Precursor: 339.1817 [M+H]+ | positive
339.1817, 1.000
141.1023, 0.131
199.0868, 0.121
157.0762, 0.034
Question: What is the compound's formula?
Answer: C19H22N4O2
Question: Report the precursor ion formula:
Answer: C19H23N4O2+
Question: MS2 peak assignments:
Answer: 199.0868 C12H11N2O+; 157.0762 C10H9N2+; 141.1023 C7H13N2O+
Question: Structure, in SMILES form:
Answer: O=C1CC2(CCN(C(=O)CCc3cnn(-c4ccccc4)c3)C2)CN1
Question: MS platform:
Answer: Orbitrap ID-X
Question: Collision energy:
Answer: NCE 20
